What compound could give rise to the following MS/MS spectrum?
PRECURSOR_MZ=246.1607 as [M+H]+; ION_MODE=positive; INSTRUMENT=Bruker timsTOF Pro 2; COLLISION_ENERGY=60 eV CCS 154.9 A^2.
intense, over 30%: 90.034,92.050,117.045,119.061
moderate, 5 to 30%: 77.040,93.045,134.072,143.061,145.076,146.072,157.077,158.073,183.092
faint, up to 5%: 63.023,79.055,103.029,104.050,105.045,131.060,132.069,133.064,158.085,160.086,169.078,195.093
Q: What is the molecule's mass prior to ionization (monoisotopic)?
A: 245.1528
Q: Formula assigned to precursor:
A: C14H20N3O+
Q: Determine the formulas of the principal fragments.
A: 117.045 C7H5N2+; 92.050 C6H6N+; 90.034 C6H4N+
Q: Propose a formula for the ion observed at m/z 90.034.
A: C6H4N+
Q: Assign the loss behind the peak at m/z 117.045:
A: C7H15NO
Q: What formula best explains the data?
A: C14H19N3O
Q: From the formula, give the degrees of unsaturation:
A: 7
Q: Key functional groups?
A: alcohol; aniline nitrogen; nitrile; pyridine
Q: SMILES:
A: Cc1ccc(C#N)c(N2CCCCC(CO)C2)n1
